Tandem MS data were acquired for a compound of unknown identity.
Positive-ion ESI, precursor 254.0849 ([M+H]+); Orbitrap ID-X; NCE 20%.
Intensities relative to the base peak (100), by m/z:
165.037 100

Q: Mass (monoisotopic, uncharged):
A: 253.0773
Q: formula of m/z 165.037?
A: C9H9OS+
Q: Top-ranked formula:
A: C12H15NO3S
Q: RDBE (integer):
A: 6
Q: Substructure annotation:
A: carboxylic acid, amide, thiophene
Q: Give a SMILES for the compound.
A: CC(NC(=O)c1csc2c1CCCC2)C(=O)O
